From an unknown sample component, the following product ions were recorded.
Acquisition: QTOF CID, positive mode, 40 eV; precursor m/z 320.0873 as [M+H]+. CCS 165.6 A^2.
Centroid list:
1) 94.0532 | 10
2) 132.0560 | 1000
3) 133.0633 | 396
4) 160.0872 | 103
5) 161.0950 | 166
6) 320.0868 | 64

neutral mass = 319.0791
precursor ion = C15H15FN3O2S+
fragments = 160.0872 C9H10N3+; 132.0560 C7H6N3+
formula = C15H14FN3O2S
groups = aniline nitrogen; sulfonamide; benzene ring; pyridine; pyrrolidine; aryl fluoride
smiles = O=S(=O)(c1ccccc1F)N1c2ccncc2N2CCC1C2
